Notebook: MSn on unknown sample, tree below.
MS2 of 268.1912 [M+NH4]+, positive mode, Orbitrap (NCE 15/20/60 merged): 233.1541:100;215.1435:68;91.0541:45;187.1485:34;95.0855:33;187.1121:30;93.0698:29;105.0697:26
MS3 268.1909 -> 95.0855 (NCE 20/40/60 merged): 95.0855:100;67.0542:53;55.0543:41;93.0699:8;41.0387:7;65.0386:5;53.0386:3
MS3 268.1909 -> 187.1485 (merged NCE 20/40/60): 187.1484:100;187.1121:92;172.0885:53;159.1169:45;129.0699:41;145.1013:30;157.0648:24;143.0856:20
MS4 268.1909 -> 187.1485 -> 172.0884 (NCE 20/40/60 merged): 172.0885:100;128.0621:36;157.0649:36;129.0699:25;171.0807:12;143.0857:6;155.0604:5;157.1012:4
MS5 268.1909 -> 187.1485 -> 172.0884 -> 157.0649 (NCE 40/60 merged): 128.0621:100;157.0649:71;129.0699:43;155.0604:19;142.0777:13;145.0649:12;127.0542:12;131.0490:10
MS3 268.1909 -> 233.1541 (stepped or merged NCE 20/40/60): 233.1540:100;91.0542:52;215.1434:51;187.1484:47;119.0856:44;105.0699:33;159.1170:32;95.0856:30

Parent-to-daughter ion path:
C15H26NO3+ -(C8H15NO3)-> C7H11+
C15H26NO3+ -(CH7NO3)-> C14H19+
C15H26NO3+ -(H5NO)-> C15H21O2+
- Which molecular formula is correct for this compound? C15H22O3
- Molecule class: Lipids and lipid-like molecules > Prenol lipids > Terpene lactones
- SMILES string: C=CC(C)(O)CCC=C(C)C1CC=C(C)C(=O)O1
